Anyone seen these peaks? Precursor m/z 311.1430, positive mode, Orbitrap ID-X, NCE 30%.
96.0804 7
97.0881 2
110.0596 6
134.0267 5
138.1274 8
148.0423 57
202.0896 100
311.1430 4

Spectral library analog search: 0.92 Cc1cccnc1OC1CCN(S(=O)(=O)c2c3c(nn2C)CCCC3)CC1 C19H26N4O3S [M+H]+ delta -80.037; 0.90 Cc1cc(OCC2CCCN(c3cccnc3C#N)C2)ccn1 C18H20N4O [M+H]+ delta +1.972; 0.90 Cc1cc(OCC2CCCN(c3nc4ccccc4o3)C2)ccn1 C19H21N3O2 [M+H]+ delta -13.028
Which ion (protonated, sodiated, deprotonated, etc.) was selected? [M+H]+
Formula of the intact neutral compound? C15H22N2O3S
Formula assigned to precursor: C15H23N2O3S+
Deduced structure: Cc1cccc(OCC2CCCN(S(=O)(=O)C3CC3)C2)n1
